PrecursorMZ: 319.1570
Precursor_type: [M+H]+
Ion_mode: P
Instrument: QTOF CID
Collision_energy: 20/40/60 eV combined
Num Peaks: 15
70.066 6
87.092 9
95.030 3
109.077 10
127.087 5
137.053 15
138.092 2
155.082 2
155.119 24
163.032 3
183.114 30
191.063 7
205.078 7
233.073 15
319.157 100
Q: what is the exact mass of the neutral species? 318.1492. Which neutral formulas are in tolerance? C18H23ClN2O (-0.5 ppm), C16H19FN4O2 (+1.6 ppm), C11H22N6O3S (+7.3 ppm), C13H23FN4O2S (-9.0 ppm), C18H22O5 (+9.4 ppm); 37 CHNOPSFCl formulas within 10 ppm. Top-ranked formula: C16H19FN4O2. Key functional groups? amide; primary amine; benzene ring; pyrrolidine; aryl fluoride. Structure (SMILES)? NC1CCN(C(=O)CCCc2nc(-c3ccc(F)cc3)no2)C1. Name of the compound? 1-(3-aminopyrrolidin-1-yl)-4-[3-(4-fluorophenyl)-1,2,4-oxadiazol-5-yl]butan-1-one.
